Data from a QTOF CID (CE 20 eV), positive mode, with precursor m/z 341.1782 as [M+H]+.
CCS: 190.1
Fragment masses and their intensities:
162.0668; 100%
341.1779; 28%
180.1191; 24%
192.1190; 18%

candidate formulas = C19H21FN4O (+2.9 ppm), C15H26F2O6 (+3.5 ppm), C15H30Cl2N2O2 (+7.3 ppm); 42 CHNOPSFCl formulas within 10 ppm
formula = C19H21FN4O
smiles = COc1ccc2nc(CN3CCC(c4cccc(F)c4)CC3)[nH]c2n1
